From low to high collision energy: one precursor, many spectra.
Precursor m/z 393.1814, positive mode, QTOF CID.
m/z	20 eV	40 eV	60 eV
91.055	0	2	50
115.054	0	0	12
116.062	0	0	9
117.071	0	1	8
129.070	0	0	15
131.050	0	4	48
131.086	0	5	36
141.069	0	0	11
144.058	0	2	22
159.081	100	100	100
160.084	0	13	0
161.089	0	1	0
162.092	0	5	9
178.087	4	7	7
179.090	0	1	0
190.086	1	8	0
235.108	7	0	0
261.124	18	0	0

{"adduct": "[M+H]+", "fragments": "261.124 C14H17N2O3+; 159.081 C11H11O+; 144.058 C10H8O+; 141.069 C11H9+; 131.086 C10H11+; 131.050 C9H7O+; 129.070 C10H9+; 115.054 C9H7+", "formula": "C23H24N2O4", "smiles": "Cc1c(C(C)NC(=O)COc2ccc(N3CCCC3=O)cc2)oc2ccccc12", "name": "N-[(1S)-1-(3-methyl-1-benzofuran-2-yl)ethyl]-2-[4-(2-oxopyrrolidin-1-yl)phenoxy]acetamide"}
